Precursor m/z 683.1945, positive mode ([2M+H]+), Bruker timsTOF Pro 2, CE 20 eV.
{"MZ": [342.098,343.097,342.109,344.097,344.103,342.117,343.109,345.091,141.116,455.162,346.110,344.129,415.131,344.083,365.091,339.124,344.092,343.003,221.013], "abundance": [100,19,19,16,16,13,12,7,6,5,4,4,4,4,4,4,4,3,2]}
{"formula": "C18H16ClN3O2"}
